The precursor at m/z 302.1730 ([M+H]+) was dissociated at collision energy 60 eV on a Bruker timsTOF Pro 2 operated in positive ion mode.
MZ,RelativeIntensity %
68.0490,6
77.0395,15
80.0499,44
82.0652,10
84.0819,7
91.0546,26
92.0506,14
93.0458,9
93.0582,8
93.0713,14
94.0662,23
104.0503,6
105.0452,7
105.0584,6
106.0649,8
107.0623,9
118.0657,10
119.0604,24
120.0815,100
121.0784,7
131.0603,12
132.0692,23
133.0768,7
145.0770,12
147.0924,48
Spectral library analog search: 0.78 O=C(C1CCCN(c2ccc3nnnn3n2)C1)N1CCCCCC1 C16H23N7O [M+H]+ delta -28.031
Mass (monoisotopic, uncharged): 301.1651
What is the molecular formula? C14H19N7O
Product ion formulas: 147.0924 C9H11N2+; 120.0815 C8H10N+; 80.0499 C5H6N+
Compound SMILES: n1c(N2CCCC(C(=O)NCC3CC3)C2)ccc2nnnn12
